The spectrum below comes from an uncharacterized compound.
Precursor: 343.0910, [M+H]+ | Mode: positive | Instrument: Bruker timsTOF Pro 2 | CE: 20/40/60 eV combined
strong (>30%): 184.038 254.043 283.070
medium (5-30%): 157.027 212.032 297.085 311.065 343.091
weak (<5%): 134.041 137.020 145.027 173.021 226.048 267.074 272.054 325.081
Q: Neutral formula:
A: C15H13F3N2O4
Q: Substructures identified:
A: ester, amide, methoxy, benzene ring, trifluoromethyl
Q: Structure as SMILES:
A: c1(-c2nc(C(=O)NCC(=O)OC)c(C)o2)cccc(C(F)(F)F)c1
